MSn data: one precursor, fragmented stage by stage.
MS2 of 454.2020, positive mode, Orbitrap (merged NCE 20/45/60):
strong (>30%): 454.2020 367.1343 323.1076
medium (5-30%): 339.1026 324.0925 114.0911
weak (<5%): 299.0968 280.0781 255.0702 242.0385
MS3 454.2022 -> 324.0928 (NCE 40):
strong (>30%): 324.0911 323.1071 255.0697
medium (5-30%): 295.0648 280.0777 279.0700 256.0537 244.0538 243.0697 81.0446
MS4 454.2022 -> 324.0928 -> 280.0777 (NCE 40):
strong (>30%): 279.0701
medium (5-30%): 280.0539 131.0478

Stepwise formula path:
C22H28N7O2S+ -(C6H14N2O)-> C16H14N5OS+ -(CH2NO)-> C15H12N4S+
{"adduct": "[M+H]+", "formula": "C22H27N7O2S", "smiles": "Cn1nccc1Nc1nccc(-c2cc3c(s2)C(C)(C)N(CCN2CCOCC2)C3=O)n1"}
